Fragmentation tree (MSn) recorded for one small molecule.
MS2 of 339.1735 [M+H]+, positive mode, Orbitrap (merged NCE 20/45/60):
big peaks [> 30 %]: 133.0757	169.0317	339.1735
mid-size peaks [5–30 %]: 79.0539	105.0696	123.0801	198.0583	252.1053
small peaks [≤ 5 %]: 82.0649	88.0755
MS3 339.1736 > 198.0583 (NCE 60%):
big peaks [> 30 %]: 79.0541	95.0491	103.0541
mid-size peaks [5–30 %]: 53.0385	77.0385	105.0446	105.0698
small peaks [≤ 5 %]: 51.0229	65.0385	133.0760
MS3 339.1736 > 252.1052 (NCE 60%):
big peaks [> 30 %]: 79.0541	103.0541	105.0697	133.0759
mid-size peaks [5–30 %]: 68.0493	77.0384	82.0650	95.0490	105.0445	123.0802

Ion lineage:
C17H27N2O3S+ -(C8H15NO)-> C9H12NO2S+
C17H27N2O3S+ -(C4H9NO)-> C13H18NO2S+
1. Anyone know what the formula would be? C17H26N2O3S
2. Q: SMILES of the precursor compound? OC1CCN(C2CCN(S(=O)(=O)c3ccc(CC)cc3)CC2)C1
